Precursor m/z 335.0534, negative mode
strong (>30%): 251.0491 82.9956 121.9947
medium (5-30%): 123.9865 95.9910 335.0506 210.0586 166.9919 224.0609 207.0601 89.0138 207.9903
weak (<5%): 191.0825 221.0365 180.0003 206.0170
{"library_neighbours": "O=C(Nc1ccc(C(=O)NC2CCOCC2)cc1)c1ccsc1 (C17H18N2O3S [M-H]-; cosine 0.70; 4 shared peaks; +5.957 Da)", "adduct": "[M-H]-", "formula": "C15H16N2O3S2", "fragments": "251.0491 C11H11N2O3S-; 123.9865 C5H2NOS-; 121.9947 C5H2N2S-; 95.9910 C4H2NS-; 82.9956 C4H3S-", "groups": "amide, thiophene", "smiles": "O=C(Nc1sccc1C(=O)NCC1CCCO1)c1cccs1", "instrument": "Bruker timsTOF Pro 2", "collision_energy": "40 eV", "ccs": "175.1"}
